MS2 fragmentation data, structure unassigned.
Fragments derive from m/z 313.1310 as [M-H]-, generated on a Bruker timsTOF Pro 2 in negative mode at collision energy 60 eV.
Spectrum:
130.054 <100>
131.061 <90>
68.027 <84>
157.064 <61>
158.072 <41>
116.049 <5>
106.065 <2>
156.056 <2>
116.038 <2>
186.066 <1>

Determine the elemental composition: C16H18N4O3. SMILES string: Cc1cc(-n2cncn2)ccc1C(=O)N1CCCC(C(=O)O)C1.
